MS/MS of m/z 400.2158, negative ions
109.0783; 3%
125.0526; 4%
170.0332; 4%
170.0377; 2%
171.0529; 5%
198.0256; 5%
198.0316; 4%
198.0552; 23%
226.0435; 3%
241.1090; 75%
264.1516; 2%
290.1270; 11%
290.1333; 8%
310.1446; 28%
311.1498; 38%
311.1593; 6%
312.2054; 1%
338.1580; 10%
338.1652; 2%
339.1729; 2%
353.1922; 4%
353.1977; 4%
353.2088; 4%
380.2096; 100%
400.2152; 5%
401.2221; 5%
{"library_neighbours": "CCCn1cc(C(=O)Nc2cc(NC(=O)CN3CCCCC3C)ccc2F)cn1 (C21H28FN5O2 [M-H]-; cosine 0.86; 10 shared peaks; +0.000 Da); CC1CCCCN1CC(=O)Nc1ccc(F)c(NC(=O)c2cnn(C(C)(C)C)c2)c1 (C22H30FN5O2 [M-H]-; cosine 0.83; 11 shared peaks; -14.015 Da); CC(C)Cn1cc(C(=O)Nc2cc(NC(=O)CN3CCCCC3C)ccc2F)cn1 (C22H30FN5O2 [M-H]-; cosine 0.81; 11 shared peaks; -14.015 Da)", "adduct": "[M-H]-", "neutral_mass": "401.2227", "formula": "C21H28FN5O2", "name": "N-{2-fluoro-5-[2-(2-methylpiperidin-1-yl)acetamido]phenyl}-1-(propan-2-yl)-1H-pyrazole-4-carboxamide", "smiles": "CC1CCCCN1CC(=O)Nc1ccc(F)c(NC(=O)c2cnn(C(C)C)c2)c1", "instrument": "Bruker timsTOF Pro 2", "collision_energy": "40 eV", "ccs": "213.4"}
